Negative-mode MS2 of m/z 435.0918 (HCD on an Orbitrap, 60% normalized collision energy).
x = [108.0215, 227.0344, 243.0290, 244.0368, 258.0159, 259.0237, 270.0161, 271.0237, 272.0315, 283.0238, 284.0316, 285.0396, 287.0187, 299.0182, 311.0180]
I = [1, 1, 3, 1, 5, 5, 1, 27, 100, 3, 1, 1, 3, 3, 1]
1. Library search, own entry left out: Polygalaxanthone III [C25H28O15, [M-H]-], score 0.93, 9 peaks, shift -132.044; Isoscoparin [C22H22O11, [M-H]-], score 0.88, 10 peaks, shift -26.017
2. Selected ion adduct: [M-H]-
3. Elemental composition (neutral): C20H20O11
4. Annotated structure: COc1c(O)ccc2c(=O)c3c(O)c(C4OC(CO)C(O)C(O)C4O)c(O)cc3oc12
5. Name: Irisxanthone
